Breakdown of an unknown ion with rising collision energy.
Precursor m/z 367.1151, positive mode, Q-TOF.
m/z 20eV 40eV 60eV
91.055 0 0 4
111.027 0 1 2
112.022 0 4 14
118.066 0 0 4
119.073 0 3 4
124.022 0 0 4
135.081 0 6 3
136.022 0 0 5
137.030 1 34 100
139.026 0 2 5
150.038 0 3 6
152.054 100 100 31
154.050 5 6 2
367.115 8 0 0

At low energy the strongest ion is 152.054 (C8H10NS+), but at high energy 137.030 (C7H7NS+) outgrows it.
ADDUCT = [M+H]+
FRAGMENTS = 152.054 C8H10NS+; 137.030 C7H7NS+; 112.022 C5H6NS+
FORMULA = C17H22N2O3S2
SMILES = c1(C)cc(S(=O)(=O)NC2(c3nc(C)cs3)CCC2)c(C)cc1OC
